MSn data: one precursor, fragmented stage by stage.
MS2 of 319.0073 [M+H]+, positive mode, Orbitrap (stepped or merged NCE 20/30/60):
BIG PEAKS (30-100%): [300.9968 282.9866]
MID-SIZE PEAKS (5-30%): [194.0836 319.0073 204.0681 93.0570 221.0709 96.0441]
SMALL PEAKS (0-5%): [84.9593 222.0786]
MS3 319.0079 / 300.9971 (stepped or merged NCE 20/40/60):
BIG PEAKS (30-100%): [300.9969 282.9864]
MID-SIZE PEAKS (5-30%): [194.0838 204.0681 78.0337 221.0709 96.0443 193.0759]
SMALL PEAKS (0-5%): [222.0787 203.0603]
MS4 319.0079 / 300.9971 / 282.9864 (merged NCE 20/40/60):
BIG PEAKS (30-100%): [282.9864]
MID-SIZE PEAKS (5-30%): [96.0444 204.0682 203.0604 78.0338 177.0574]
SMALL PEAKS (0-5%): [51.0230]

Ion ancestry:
C14H12BrN2O2+, minus H2O gives C14H10BrN2O+, minus H2O gives C14H8BrN2+
Question: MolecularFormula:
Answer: C14H11BrN2O2
Question: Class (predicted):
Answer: Indolines
Question: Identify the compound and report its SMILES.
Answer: O=C1Nc2ccc(Br)cc2C1(O)Cc1ccccn1
